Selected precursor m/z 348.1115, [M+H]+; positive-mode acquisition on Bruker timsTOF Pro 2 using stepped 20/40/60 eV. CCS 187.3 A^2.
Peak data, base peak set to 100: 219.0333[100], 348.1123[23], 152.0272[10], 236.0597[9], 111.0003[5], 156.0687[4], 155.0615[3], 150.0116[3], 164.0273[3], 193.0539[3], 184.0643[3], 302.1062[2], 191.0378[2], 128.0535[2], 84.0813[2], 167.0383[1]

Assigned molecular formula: C17H18ClN3O3
Q: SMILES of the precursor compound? Cc1c(C(=O)NC(C)(C(=O)O)C2CC2)cnn1-c1cccc(Cl)c1
